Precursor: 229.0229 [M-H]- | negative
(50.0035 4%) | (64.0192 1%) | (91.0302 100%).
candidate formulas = C9H5F3N2O2 (-0.6 ppm), C14H8ClF (+1.4 ppm), C12H4F2N2O (+4.4 ppm); 12 CHNOPSFCl formulas within 5 ppm
formula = C9H5F3N2O2
groups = carboxylic acid; pyridine; imidazole; trifluoromethyl
smiles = O=C(O)c1cccn2cc(C(F)(F)F)nc12
instrument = Orbitrap ID-X
collision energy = NCE 60%
